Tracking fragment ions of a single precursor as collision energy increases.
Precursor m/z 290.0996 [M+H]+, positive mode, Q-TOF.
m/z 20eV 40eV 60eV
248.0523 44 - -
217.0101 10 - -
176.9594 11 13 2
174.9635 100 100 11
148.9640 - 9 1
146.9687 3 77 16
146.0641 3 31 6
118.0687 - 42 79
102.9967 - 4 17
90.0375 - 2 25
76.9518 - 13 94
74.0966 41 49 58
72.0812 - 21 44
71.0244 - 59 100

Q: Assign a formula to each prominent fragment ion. 248.0523 C8H14N3O2S2+; 174.9635 C4H3N2O2S2+; 146.9687 C3H3N2OS2+; 146.0641 C6H12NOS+; 118.0687 C5H12NS+; 102.9967 C2H3N2OS+; 90.0375 C3H8NS+; 74.0966 C4H12N+
Anyone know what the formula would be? C11H19N3O2S2
2D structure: CCN(CC)C(=O)CSc1nnc(OC(C)C)s1
